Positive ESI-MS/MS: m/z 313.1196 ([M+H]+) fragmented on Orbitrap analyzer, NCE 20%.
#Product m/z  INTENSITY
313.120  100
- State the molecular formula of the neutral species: C18H12N6
- Calc. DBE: 16
